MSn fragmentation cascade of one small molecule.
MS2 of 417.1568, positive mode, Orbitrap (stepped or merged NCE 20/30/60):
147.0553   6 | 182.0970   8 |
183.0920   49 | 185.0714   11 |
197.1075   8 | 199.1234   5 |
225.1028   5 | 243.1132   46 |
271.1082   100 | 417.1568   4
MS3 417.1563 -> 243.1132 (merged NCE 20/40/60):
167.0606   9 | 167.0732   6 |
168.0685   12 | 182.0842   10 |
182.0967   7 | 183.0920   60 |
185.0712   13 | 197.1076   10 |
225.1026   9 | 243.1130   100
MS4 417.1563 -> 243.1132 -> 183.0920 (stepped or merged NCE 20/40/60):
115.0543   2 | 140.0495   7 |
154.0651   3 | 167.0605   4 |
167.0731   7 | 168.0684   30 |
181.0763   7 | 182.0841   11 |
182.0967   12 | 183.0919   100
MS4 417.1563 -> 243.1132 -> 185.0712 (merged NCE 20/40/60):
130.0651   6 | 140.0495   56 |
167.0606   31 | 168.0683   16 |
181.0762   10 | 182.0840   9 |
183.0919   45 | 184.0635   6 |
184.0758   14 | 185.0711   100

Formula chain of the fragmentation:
C23H21N4O4+ -(C9H6N2O2)-> C14H15N2O2+ -(C2H4O2)-> C12H11N2+
C23H21N4O4+ -(C9H6N2O2)-> C14H15N2O2+ -(C3H6O)-> C11H9N2O+
Q: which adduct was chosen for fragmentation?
[M+H-H2O]+
Based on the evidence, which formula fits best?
C23H22N4O5
Classification:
Diazanaphthalenes / Benzodiazines
So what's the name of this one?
Tryptoquivaline Q
Structure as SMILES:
CC1(C)NC2N(C1=O)c1ccccc1C2(O)CC(C(=O)O)n1cnc2ccccc2c1=O
